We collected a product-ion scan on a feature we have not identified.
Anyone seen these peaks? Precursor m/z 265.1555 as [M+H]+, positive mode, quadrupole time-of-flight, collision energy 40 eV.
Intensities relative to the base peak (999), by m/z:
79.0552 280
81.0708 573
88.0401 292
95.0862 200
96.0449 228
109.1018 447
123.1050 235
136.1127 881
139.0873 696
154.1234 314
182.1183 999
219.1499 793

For [M+H]+ the neutral molecule weighs 265.1555 - 1.0073 = 264.1482.
For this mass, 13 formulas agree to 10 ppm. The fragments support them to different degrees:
C14H20N2O3 +3.1 ppm, 81%
C8H21N6O2P +7.1 ppm, 67%
C7H17FN8O2 +9.0 ppm, 51%
Best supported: C14H20N2O3, mass error +3.1 ppm, RDBE 6.
My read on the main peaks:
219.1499 C13H19N2O+, loss of formic acid (or H2O + CO) (CH2O2)
182.1183 C10H16NO2+, loss of C4H5NO
154.1234 C9H16NO+, loss of C5H5NO2
139.0873 C7H11N2O+, loss of C7H10O2
136.1127 C9H14N+, loss of C5H7NO3
109.1018 C8H13+, loss of C6H8N2O3
88.0401 C3H6NO2+, loss of C11H15NO
81.0708 C6H9+, loss of C8H12N2O3
79.0552 C6H7+, loss of C8H14N2O3
Rough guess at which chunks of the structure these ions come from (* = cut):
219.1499 *C1CC2CCCCC2N1Cc1cc(C)on1
182.1183 *CN1C(C(=O)O)CC2CCCCC21
154.1234 *C(=O)C1CC2CCCCC2N1*
136.1127 *CN1C(*)CC2CCCCC21
Confirmed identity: 1-[(5-methyl-1,2-oxazol-3-yl)methyl]-octahydro-1H-indole-2-carboxylic acid, C14H20N2O3, Cc1cc(CN2C(C(=O)O)CC3CCCCC32)no1
